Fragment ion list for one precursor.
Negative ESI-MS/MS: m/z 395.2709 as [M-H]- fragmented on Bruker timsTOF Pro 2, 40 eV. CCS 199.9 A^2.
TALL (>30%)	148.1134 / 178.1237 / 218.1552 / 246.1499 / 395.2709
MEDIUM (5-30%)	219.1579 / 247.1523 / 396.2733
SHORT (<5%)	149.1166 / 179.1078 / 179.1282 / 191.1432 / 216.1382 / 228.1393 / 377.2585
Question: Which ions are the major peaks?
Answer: 246.1499 C15H20NO2-, 218.1552 C14H20NO-, 148.1134 C10H14N-
Question: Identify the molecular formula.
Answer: C25H36N2O2
Question: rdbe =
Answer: 9
Question: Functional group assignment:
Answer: amide, benzene ring
Question: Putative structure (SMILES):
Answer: C12CC3CC(C1)CC(C(=O)NCCCC(=O)Nc1c(C)cccc1C(C)C)(C3)C2
Question: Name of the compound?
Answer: 4-[(adamantan-1-yl)formamido]-N-[2-methyl-6-(propan-2-yl)phenyl]butanamide
